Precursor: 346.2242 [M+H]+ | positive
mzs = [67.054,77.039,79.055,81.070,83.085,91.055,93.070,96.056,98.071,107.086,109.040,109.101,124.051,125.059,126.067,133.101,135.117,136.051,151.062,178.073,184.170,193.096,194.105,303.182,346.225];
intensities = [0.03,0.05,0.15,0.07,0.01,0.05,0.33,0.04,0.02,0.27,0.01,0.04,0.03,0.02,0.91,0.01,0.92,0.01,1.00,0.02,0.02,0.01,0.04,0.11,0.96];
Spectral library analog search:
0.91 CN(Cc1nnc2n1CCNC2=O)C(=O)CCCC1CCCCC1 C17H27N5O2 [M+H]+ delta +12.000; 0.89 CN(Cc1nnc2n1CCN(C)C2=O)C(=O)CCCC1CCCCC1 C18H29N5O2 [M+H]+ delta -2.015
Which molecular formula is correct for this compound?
C18H27N5O2
Which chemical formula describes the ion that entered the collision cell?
C18H28N5O2+
Exercise: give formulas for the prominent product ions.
151.062 C6H7N4O+; 135.117 C10H15+; 107.086 C8H11+; 93.070 C7H9+; 79.055 C6H7+
Functional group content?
amide
Molecular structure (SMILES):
CN(Cc1nnc2c(=O)n(C)ccn12)C(=O)CCCC1CCCCC1
Compound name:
4-cyclohexyl-N-methyl-N-({7-methyl-8-oxo-7H,8H-[1,2,4]triazolo[4,3-a]pyrazin-3-yl}methyl)butanamide
Which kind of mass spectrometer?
Bruker timsTOF Pro 2
Collision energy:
40 eV
Collision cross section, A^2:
185.9
